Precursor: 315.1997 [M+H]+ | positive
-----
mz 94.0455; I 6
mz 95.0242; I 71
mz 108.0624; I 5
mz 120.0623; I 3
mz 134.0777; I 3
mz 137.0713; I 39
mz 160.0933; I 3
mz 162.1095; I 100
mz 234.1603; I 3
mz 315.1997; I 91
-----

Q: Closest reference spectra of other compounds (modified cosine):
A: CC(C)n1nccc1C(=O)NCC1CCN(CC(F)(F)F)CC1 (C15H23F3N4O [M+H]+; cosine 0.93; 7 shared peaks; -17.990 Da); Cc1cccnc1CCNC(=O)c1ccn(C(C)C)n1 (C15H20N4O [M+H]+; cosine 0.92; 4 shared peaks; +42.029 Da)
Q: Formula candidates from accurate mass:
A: C15H24F2N4O (+1.9 ppm), C17H30O3S (+2.7 ppm), C13H29F2N2O2P (-3.3 ppm), C14H26N4O4 (-9.5 ppm); 17 CHNOPSFCl formulas within 10 ppm
Q: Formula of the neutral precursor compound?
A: C15H24F2N4O
Q: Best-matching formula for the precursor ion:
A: C15H25F2N4O+
Q: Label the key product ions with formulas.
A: 234.1603 C13H20N3O+; 162.1095 C8H14F2N+; 160.0933 C8H12F2N+; 137.0713 C7H9N2O+; 108.0624 C4H8F2N+; 95.0242 C4H3N2O+; 94.0455 C3H6F2N+
Q: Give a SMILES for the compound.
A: CC(C)n1ccc(C(=O)NCC2CCN(CC(F)F)CC2)n1
Q: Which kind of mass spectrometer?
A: Bruker timsTOF Pro 2
Q: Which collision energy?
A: stepped 20/40/60 eV
Q: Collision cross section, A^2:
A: 175.3
